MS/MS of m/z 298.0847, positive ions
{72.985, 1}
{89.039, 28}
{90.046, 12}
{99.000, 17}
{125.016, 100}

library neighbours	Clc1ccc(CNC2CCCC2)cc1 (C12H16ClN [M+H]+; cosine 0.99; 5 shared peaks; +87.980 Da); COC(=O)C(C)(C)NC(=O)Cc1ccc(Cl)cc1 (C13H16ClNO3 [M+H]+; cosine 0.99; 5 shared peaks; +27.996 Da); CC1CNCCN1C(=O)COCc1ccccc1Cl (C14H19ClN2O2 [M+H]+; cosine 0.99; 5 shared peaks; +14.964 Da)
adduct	[M+H]+
formula	C14H16ClNO4
diagnostic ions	125.016 = chlorobenzyl
smiles	O=C(O)C1CCCN1C(=O)COCc1ccccc1Cl
instrument	Bruker timsTOF Pro 2
collision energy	60 eV
ccs	163.8
